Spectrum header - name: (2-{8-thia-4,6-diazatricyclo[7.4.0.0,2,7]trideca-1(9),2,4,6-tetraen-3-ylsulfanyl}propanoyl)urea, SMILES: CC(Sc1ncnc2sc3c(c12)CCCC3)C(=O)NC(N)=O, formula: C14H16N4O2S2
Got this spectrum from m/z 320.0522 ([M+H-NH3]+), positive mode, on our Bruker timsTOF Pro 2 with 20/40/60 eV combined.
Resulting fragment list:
m/z 249.0515   100; 277.0464   80; 221.0195   40; 320.0523   38; 189.0491   36; 176.9831   23; 219.0048   22; 187.0331   18.
